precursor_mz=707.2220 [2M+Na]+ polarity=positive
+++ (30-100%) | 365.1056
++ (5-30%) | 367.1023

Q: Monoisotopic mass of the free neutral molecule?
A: 342.1162
Q: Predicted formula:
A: C14H19FN4O3S
Q: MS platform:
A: Bruker timsTOF Pro 2
Q: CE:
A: 20 eV
Q: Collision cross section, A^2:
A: 263.9
